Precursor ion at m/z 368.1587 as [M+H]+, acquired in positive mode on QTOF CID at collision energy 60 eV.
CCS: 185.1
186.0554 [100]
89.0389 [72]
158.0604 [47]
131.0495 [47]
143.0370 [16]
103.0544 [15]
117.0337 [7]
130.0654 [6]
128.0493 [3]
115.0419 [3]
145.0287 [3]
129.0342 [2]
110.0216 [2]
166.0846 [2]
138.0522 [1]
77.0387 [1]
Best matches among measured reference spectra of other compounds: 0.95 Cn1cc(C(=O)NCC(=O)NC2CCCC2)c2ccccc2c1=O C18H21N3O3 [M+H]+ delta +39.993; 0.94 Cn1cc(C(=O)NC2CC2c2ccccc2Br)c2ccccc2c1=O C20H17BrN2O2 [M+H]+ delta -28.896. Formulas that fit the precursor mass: C18H20F3N3O2 (+1.8 ppm), C16H17N9O2 (+2.5 ppm), C15H22ClN7O2 (-2.5 ppm), C10H19F2N9O4 (-3.8 ppm), C18H26ClN3OS (+7.9 ppm); 79 CHNOPSFCl formulas within 10 ppm. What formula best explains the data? C18H20F3N3O2. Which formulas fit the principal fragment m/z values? 186.0554 C11H8NO2+, 158.0604 C10H8NO+, 143.0370 C9H5NO+, 130.0654 C9H8N+, 128.0493 C9H6N+, 115.0419 C8H5N+. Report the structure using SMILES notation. FC(F)(F)CN1CCCC(NC(=O)c2cn(C)c(=O)c3ccccc23)C1.
